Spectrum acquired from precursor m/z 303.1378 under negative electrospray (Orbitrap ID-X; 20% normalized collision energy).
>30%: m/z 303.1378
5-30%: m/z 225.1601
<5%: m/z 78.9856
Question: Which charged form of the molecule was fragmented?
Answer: [M-H]-
Question: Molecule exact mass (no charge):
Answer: 304.1457
Question: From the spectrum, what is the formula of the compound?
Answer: C13H24N2O4S
Question: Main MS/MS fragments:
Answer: 225.1601 C12H21N2O2-
Question: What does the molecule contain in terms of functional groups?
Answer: amide, sulfonamide, piperidine
Question: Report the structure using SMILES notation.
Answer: CC1CC(C(=O)NC2CCCN(S(C)(=O)=O)C2)CCO1
